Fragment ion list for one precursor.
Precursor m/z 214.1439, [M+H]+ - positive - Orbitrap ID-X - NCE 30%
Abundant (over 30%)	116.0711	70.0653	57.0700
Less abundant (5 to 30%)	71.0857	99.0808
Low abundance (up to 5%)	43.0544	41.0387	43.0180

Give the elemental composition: C11H19NO3
Output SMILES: CC(C)(C)CC(=O)N1CCCC1C(=O)O
Exam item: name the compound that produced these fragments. 1-(3,3-dimethylbutanoyl)pyrrolidine-2-carboxylic acid
